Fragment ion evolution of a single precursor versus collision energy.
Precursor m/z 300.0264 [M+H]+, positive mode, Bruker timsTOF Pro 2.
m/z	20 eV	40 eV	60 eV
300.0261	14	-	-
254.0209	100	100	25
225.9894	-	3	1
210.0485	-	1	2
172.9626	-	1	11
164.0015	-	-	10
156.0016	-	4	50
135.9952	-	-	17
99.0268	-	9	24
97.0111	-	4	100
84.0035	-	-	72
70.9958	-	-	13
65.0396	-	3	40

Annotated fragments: 254.0209 C12H10ClFNS+. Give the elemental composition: C13H11ClFNO2S. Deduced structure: C(=O)(O)C(C)(C)c1csc(-c2c(F)cccc2Cl)n1.
